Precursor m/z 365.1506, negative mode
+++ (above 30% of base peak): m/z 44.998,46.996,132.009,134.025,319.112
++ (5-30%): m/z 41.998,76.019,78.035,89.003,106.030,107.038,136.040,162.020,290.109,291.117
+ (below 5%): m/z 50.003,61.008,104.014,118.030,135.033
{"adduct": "[M+Cl]-", "formula": "C16H22N6O2", "precursor_ion": "C16H22ClN6O2-", "fragments": "41.998 CNO-", "smiles": "Cc1nnc2ccc(N3CCCN(C(=O)C4CCOC4)CC3)nn12", "instrument": "Orbitrap ID-X, MSn scans merged into one pseudo-MS2", "collision_energy": "NCE 15/20/40/60 merged"}
